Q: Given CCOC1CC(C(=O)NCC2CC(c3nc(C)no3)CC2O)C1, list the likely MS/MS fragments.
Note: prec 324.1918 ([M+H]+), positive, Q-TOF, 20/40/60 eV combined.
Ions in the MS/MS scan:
77.0388	38%
79.0545	60%
99.0447	36%
107.0497	41%
127.0763	18%
163.0873	78%
180.1139	40%
198.1241	24%
260.1396	37%
278.1503	100%
306.1813	47%
324.1919	95%
CCS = 184.9
